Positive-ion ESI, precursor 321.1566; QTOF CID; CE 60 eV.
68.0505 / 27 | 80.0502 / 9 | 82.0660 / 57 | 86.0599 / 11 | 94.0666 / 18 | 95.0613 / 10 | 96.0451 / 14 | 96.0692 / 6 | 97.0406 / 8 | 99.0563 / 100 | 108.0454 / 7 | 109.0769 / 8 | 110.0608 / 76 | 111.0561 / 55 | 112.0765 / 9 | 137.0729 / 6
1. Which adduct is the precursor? [M+H]+
2. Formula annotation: C15H20N4O4
3. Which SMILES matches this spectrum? Cc1noc(C)c1CC(=O)NC1COCC1Oc1cnn(C)c1
